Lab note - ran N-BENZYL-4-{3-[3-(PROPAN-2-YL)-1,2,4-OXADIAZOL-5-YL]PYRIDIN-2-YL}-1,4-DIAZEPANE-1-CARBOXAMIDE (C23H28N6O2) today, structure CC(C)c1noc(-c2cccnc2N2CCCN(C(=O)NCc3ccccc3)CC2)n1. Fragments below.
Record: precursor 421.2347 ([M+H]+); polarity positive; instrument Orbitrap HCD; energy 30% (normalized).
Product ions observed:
161.071 90 C9H9N2O+
175.087 24 C10H11N2O+
203.093 39 C10H11N4O+
204.113 71 C11H14N3O+
231.124 146 C12H15N4O+
245.140 31 C13H17N4O+
272.115 36 C13H14N5O2+
286.130 23 C14H16N5O2+
288.182 999 C15H22N5O+
314.161 303 C16H20N5O2+
